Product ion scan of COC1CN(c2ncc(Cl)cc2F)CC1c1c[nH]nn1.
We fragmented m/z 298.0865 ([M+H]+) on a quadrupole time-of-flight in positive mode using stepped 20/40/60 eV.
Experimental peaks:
   Product m/z      abundance
        80.050             88
        82.065             43
        92.049             67
        93.057             37
       112.076             57
       129.986             58
       171.012             48
       197.028             45
       209.028             65
       211.033             44
       221.029             20
       238.055             39
       266.060             53
       298.087            100
